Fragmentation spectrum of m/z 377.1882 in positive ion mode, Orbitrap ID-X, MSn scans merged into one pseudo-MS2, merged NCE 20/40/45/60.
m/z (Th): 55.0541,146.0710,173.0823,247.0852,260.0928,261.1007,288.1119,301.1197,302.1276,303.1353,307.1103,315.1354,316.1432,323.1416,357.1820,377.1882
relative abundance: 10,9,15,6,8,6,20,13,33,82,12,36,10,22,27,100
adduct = [M+H]+
formula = C21H21FN6
smiles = Fc1c(Nc2ccc(-c3cn(C)cn3)cn2)cc2c(ncn2CC2CC2)c1C
